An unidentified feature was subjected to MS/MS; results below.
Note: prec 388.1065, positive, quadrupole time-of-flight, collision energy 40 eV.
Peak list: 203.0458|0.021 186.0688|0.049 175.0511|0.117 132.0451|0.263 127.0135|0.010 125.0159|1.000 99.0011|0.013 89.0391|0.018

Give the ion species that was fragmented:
[M+H]+
Neutral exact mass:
387.0986
Report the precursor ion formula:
C19H19ClN3O4+
Major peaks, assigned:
186.0688 C9H13ClNO+, 175.0511 C9H7N2O2+, 132.0451 C8H6NO+, 125.0159 C7H6Cl+
What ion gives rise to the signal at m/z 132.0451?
C8H6NO+
Which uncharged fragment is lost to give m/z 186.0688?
C10H6N2O3
Indicative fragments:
125.0159 = chlorobenzyl
Identify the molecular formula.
C19H18ClN3O4
Anyone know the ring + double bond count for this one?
12
Groups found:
amide, alcohol, benzene ring, pyrimidine, aryl chloride
Putative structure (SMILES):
O=C(Cn1c(=O)[nH]c(=O)c2ccccc21)N(CCO)Cc1ccc(Cl)cc1
